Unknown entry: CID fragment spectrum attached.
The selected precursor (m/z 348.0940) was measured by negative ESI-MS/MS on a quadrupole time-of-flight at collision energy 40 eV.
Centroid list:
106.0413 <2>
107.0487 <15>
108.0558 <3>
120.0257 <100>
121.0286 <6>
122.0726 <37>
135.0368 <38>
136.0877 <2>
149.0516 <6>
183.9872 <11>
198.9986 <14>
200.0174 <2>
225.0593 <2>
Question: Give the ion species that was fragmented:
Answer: [M-H]-
Question: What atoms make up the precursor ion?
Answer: C15H15FN5O2S-
Question: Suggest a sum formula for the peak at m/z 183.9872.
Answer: C7H3FNO2S-
Question: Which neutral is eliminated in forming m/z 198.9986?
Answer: C8H11N3
Question: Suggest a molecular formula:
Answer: C15H16FN5O2S
Question: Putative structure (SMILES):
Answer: CN1CCN(S(=O)(=O)c2ccc(F)cc2C#N)CC1c1ncc[nH]1
